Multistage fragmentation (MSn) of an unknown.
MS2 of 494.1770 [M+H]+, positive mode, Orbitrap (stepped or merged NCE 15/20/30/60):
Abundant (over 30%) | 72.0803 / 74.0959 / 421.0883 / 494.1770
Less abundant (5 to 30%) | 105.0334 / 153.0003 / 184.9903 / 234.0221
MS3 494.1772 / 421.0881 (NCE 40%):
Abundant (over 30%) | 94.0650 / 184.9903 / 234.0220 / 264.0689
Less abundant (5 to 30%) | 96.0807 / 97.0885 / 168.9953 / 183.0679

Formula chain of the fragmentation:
C23H32N3O5S2+, minus C4H11N gives C19H21N2O5S2+
Elemental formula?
C23H31N3O5S2
Structure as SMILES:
CCN(CC)S(=O)(=O)c1ccc(NC(=O)c2cccc(S(=O)(=O)N3CCC(C)CC3)c2)cc1
